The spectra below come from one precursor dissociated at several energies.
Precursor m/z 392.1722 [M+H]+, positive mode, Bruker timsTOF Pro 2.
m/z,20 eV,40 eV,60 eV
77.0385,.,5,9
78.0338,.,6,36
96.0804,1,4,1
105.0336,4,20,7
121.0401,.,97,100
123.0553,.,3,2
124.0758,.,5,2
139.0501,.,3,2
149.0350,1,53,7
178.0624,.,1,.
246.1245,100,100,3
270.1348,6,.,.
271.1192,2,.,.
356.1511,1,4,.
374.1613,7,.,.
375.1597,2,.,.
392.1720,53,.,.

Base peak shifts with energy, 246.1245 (C13H16N3O2+) first, then 121.0401 (C6H5N2O+) at the top of the ramp.
Q: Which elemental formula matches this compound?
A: C21H21N5O3
Q: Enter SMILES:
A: NC(=O)c1ccc(C(=O)N2CCCCCC2c2noc(-c3ccccc3)n2)nc1
